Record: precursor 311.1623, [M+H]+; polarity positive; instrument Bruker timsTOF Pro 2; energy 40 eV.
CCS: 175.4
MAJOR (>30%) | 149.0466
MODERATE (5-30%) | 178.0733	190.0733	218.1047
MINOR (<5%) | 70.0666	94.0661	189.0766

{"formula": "C16H18N6O", "precursor_ion": "C16H19N6O+", "fragments": "218.1047 C10H12N5O+; 190.0733 C8H8N5O+; 178.0733 C7H8N5O+; 149.0466 C6H5N4O+; 70.0666 C4H8N+", "diagnostic_ions": "70.0666 = pyrrolinium (proline/pyrrolidine immonium)", "smiles": "Cn1ncc2c(=O)[nH]c(N3CCC(Nc4ccccc4)C3)nc21", "name": "1-methyl-6-[3-(phenylamino)pyrrolidin-1-yl]-1H,4H,5H-pyrazolo[3,4-d]pyrimidin-4-one"}
